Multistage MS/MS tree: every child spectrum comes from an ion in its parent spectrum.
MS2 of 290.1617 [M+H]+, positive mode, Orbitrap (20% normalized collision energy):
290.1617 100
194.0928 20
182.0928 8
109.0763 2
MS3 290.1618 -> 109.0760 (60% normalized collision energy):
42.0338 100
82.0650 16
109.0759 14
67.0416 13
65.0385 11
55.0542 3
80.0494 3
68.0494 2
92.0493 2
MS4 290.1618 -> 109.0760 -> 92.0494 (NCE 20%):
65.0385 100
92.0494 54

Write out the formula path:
C14H20N5O2+ -(C8H11N3O2)-> C6H9N2+ -(H3N)-> C6H6N+
1. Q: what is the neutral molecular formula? C14H19N5O2
2. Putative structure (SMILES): COC(=O)C1CCc2nnc(Cn3nc(C)cc3C)n2C1
